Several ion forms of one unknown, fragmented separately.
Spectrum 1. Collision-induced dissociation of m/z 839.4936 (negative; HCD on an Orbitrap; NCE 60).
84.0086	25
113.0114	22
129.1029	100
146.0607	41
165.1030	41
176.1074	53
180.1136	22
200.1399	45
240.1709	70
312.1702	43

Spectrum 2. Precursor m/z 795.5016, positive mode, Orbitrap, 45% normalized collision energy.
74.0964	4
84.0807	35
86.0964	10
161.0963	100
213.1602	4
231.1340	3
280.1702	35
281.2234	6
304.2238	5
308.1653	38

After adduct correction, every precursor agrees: 794.4954 from 839.4936 as [M+HCOO]-; 794.4943 from 795.5016 as [M+H]+.
Formula:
C43H66N6O8
Q: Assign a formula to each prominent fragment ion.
from the [M+H]+ precursor, 308.1653 C20H22NO2+, 280.1702 C19H22NO+, 161.0963 C11H13O+, 86.0964 C5H12N+, 84.0807 C5H10N+
Please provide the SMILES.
CCN(CC)CCCCC(NC(=O)C(CC(C)C)NC(=O)C(C)NC(=O)C(Cc1ccccc1)NC(=O)c1ccc(C(C)(C)C)cc1)C(=O)NC(CO)C(=O)OC
